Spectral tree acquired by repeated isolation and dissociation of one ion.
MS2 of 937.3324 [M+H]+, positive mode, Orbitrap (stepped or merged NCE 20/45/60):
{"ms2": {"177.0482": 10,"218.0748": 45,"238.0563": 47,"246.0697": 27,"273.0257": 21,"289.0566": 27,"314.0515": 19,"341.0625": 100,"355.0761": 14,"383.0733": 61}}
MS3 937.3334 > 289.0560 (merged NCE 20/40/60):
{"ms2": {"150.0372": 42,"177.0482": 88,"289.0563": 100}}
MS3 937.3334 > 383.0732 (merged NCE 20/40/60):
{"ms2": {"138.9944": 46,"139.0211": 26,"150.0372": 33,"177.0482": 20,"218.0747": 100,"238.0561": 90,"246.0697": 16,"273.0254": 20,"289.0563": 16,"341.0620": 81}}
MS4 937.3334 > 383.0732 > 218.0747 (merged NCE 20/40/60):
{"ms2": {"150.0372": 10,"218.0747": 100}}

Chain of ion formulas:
C48H55Cl2N10O2S2+ -(C29H39ClN6OS)-> C19H16ClN4OS+
FORMULA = C48H54Cl2N10O2S2
SMILES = c1(C)sc2c(c1C)C(c1ccc(Cl)cc1)=NC(CC(=O)NCCCCCCCCCCNC(=O)CC1N=C(c3ccc(Cl)cc3)c3c(sc(C)c3C)-n3c(C)nnc31)c1nnc(C)n1-2
